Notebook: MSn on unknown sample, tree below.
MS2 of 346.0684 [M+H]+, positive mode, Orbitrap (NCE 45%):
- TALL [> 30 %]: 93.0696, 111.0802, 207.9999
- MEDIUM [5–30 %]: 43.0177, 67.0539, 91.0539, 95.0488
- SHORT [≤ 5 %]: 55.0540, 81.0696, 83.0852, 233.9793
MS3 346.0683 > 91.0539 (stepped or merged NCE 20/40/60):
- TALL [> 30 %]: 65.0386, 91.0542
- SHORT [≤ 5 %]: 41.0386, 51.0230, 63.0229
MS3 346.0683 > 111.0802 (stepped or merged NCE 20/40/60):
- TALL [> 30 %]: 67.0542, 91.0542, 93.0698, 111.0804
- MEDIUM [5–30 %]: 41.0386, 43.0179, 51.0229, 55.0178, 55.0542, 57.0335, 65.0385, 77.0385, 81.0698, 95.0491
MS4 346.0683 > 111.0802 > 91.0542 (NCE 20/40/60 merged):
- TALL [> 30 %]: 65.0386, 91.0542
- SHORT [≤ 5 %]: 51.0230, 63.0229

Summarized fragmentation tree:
C16H16N3O2S2+ -(C9H9N3O2S2)-> C7H7+
C16H16N3O2S2+ -(C9H5N3OS2)-> C7H11O+ -(H4O)-> C7H7+
{"formula": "C16H15N3O2S2", "smiles": "O=C(Nc1nc2ccc3scnc3c2s1)C1OCC2CCCC21"}
